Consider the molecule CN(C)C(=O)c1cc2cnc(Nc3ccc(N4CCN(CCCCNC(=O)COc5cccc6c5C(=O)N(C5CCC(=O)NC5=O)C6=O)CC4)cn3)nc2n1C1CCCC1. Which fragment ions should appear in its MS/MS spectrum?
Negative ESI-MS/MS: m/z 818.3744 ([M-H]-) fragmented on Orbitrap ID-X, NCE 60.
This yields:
147.0081 17
162.0193 43
174.0197 8
176.0348 100
188.0346 46
201.0298 9
202.0137 30
202.0502 16
230.0450 58
273.0505 26
